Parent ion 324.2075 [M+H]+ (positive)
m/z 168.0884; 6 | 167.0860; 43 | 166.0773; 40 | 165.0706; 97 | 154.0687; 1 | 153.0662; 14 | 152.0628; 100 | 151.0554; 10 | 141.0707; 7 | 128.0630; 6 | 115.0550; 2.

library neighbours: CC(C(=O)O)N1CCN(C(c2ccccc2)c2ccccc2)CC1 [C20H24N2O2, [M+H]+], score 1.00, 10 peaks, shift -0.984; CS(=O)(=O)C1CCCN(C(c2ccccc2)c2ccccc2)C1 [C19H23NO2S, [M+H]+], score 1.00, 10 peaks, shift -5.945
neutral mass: 323.1998
formula: C20H25N3O
smiles: CC(C(N)=O)N1CCN(C(c2ccccc2)c2ccccc2)CC1
instrument: Bruker timsTOF Pro 2
collision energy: 60 eV
ccs: 177.0
